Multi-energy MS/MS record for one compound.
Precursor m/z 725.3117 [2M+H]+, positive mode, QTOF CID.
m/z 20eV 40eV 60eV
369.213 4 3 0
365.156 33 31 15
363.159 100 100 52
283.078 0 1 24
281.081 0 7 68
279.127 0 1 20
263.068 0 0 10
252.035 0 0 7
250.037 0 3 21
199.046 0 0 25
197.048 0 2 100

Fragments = 279.127 C15H20ClN2O+; 197.048 C9H10ClN2O+
Formula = C18H23ClN4O2
Smiles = Cc1noc(CNc2ccc(C(=O)N(C)C3CCCCC3)c(Cl)c2)n1
Name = 2-chloro-N-cyclohexyl-N-methyl-4-{[(3-methyl-1,2,4-oxadiazol-5-yl)methyl]amino}benzamide
